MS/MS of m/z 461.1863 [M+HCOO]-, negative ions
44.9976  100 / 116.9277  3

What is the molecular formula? C21H28N4O3S. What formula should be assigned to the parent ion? C22H29N4O5S-. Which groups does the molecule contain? amide, sulfonamide, benzene ring, piperidine, imidazole. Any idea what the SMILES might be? CC(C)n1cnc(S(=O)(=O)N2CCC(C(=O)N3CCc4ccccc4C3)CC2)c1. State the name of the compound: 2-(1-{[1-(PROPAN-2-YL)-1H-IMIDAZOL-4-YL]SULFONYL}PIPERIDINE-4-CARBONYL)-1,2,3,4-TETRAHYDROISOQUINOLINE. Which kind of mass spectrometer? Orbitrap ID-X. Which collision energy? merged NCE 15/20/60.
